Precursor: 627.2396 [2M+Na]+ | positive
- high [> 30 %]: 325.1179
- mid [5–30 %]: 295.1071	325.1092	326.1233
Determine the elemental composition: C16H18N2O4
MS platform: Bruker timsTOF Pro 2
Collision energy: 20 eV
Collision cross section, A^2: 231.9
